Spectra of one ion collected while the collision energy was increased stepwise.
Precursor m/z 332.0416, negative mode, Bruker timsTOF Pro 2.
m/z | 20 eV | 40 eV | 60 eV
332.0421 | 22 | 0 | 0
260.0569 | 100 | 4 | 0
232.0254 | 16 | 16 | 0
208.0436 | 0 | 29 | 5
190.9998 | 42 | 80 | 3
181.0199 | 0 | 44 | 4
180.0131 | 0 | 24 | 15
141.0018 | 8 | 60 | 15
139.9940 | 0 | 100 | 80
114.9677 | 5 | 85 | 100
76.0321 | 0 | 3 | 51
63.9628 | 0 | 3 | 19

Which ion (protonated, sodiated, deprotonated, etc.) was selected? [M-H]-. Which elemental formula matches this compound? C13H13F2NO5S. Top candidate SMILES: O=C(O)C1CCCN1C(=O)c1ccc(S(=O)(=O)C(F)F)cc1.
